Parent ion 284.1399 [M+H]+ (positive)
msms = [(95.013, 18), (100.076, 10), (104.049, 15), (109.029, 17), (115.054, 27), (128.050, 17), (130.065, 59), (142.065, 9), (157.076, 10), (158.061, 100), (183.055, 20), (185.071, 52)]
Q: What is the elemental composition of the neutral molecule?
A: C16H17N3O2
Q: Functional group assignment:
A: amide, benzene ring, morpholine, pyrimidine
Q: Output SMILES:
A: CC1CN(C(=O)c2cncnc2-c2ccccc2)CCO1
Q: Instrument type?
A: Bruker timsTOF Pro 2
Q: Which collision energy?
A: 40 eV
Q: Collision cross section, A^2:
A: 166.9
